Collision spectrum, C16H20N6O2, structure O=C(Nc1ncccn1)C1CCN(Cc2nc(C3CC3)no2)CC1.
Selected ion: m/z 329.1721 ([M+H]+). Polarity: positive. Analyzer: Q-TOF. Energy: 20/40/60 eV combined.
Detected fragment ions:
96.082   368 / 108.057   86 / 112.077   101 / 124.077   359 / 176.083   40 / 219.125   1000 / 234.124   132 / 329.172   79
CCS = 181.6
